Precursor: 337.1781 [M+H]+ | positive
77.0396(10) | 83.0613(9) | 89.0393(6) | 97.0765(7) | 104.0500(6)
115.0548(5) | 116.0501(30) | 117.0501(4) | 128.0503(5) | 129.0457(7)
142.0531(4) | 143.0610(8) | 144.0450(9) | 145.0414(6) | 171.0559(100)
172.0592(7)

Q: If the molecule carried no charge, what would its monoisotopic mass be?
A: 336.1699
Q: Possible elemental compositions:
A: C18H20N6O (+2.9 ppm), C23H22F2 (+5.6 ppm), C16H30FO2PS (+6.0 ppm); 39 CHNOPSFCl formulas within 10 ppm
Q: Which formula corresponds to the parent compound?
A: C18H20N6O
Q: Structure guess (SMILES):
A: Cn1ccnc1C1CNCCN1C(=O)c1cnn(-c2ccccc2)c1
Q: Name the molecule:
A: 2-(1-methyl-1H-imidazol-2-yl)-1-(1-phenyl-1H-pyrazole-4-carbonyl)piperazine
Q: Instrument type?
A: Bruker timsTOF Pro 2
Q: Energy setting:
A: 60 eV
Q: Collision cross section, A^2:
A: 186.3
